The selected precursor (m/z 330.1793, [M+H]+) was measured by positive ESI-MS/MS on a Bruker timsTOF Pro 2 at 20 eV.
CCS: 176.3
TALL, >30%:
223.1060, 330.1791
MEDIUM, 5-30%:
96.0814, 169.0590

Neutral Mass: 329.1715
Candidate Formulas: C11H20FN9O2 (-1.1 ppm), C16H22F3N3O (+1.6 ppm), C19H21F2N3 (+5.1 ppm), C9H19F4N9 (+6.3 ppm); 32 CHNOPSFCl formulas within 10 ppm
Formula: C16H22F3N3O
Fragments: 223.1060 C9H14F3N2O+; 169.0590 C5H8F3N2O+; 96.0814 C6H10N+
Smiles: Cc1ccc(NC2CCN(CC(=O)NCC(F)(F)F)CC2)cc1
